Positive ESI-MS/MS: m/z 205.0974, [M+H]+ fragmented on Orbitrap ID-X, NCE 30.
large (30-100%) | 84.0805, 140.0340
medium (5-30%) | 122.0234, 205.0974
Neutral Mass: 204.0899
Precursor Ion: C11H13N2O2+
Fragments: 122.0234 C6H4NO2+, 84.0805 C5H10N+
Formula: C11H12N2O2
Rdbe: 7
Groups: lactam, pyridine, pyrrolidine
Smiles: c12ncccc1C(=O)N1CCCC1CO2
